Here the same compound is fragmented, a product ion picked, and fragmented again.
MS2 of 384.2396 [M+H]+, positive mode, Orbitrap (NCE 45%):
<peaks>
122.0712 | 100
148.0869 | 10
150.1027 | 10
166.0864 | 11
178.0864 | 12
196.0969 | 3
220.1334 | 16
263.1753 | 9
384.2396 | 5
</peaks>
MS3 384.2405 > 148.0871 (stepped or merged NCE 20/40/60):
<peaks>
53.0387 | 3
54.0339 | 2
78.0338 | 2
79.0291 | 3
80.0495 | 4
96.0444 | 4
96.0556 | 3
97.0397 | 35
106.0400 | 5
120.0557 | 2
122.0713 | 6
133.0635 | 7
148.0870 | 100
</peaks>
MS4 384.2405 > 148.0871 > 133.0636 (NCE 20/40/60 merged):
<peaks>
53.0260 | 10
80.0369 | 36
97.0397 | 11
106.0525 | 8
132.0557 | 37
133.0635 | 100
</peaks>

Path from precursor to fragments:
C21H30N5O2+ -(C13H20N2O2)-> C8H10N3+ -(CH3)-> C7H7N3+
Formula:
C21H29N5O2
Identify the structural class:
Diazinanes / Piperazines
Propose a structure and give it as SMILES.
O=C1C2C3CCC(C3)C2C(=O)N1CCCCN1CCN(c2ncccn2)CC1
Name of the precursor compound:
Tandospirone
